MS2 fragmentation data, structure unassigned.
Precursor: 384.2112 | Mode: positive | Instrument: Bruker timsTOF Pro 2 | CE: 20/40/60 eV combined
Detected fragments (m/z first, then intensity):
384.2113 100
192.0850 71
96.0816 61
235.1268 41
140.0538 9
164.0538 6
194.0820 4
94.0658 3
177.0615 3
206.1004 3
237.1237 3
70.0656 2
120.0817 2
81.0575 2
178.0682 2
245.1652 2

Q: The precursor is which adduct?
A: [M+H]+
Q: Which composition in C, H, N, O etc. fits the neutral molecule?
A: C22H29N3OS
Q: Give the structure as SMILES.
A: Cc1cccc(C)c1NC(=O)CN1CCC(c2nc3c(s2)CCCC3)CC1
